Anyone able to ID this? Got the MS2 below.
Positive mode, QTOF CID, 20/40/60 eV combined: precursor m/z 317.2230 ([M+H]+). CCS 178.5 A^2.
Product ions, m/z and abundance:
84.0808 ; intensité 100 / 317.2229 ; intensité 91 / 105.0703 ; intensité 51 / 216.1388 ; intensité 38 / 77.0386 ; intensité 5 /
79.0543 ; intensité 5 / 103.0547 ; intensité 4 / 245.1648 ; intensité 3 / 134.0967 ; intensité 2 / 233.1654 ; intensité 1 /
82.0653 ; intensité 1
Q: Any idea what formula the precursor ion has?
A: C19H29N2O2+
Q: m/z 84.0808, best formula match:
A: C5H10N+
Q: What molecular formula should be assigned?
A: C19H28N2O2
Q: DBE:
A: 7
Q: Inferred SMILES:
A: CC(C(=O)N1CCCC(NC2CCOCC2)C1)c1ccccc1
